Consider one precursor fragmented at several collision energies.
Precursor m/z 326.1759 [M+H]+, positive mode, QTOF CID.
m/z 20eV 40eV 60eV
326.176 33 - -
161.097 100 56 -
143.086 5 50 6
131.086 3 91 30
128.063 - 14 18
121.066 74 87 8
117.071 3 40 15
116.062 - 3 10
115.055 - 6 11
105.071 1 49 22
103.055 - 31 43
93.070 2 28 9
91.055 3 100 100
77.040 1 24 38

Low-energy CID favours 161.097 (C11H13O+), whereas high-energy CID favours 91.055 (C7H7+).
Question: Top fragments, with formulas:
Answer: 161.097 C11H13O+; 143.086 C11H11+; 131.086 C10H11+; 128.063 C10H8+; 121.066 C8H9O+; 117.071 C9H9+; 115.055 C9H7+; 105.071 C8H9+
Question: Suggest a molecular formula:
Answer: C20H23NO3
Question: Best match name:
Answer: 5-(4-phenyloxane-4-carbonyl)-4H,5H,6H,7H,8H-furo[3,2-c]azepine
Question: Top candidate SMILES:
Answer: O=C(N1CCCc2occc2C1)C1(c2ccccc2)CCOCC1
